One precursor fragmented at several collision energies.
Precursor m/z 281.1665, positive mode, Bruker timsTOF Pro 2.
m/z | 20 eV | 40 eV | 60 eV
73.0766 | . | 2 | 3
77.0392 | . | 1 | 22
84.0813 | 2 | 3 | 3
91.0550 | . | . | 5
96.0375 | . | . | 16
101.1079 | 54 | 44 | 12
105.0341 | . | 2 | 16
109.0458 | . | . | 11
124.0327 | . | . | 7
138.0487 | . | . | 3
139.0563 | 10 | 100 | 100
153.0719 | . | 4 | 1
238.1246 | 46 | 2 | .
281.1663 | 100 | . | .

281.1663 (C15H22FN2O2+) is most intense at low collision energy but is overtaken by 139.0563 (C8H8FO+) at high collision energy.
Determine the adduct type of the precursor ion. [M+H]+
Best-fit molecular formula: C15H21FN2O2
Structure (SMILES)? COc1ccc(CCC(=O)N2CCCNCC2)cc1F
